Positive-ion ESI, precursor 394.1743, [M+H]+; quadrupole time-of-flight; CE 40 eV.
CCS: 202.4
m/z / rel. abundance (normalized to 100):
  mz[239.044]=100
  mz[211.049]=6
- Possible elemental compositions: C20H22F3N3O2 (+1.6 ppm), C19H24FN3O5 (-7.6 ppm), C23H19N7 (-8.1 ppm), C12H24FN9O3S (-9.3 ppm); 99 CHNOPSFCl formulas within 10 ppm
- Formula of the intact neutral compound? C20H22F3N3O2
- What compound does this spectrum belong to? 4-cyclobutoxy-1-{4-[3-(trifluoromethyl)-1H-pyrazol-1-yl]benzoyl}piperidine
- SMILES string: O=C(c1ccc(-n2ccc(C(F)(F)F)n2)cc1)N1CCC(OC2CCC2)CC1
